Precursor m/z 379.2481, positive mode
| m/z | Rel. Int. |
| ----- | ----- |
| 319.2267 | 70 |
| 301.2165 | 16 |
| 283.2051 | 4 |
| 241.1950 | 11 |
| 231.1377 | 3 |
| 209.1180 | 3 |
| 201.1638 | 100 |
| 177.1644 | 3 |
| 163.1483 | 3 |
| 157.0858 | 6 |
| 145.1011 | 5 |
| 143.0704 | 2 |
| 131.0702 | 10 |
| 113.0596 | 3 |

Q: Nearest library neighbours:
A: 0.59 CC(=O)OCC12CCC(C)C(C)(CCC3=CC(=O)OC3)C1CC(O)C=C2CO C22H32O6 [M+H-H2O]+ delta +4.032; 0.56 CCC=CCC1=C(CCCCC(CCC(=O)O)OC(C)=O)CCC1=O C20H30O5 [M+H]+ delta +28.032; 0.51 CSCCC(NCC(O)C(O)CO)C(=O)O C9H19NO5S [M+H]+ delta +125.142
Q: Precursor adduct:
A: [M+H]+
Q: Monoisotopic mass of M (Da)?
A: 378.2406
Q: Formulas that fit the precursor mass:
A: C22H34O5 (+0.5 ppm), C13H28F2N10O (-2.0 ppm), C19H35FO6 (-2.5 ppm), C23H30N4O (-3.0 ppm), C10H29F3N10O2 (-5.0 ppm); 17 CHNOPSFCl formulas within 5 ppm
Q: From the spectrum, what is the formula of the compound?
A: C22H34O5
Q: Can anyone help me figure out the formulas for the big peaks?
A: 319.2267 C20H31O3+, 301.2165 C20H29O2+, 201.1638 C15H21+
Q: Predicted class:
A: Lipids and lipid-like molecules > Prenol lipids > Diterpenoids
Q: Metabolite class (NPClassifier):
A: Terpenoids > Diterpenoids
Q: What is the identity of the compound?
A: 17-Acetoxygrindelic acid
Q: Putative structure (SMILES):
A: O(CC1=CCC2C(C)(C)CCCC2(C)C12CCC(C)(CC(=O)O)O2)C(C)=O
Q: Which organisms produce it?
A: Grindelia hirsutula, Grindelia camporum, Grindelia stricta and others
Q: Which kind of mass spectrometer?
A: Orbitrap ID-X
Q: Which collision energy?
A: NCE 15
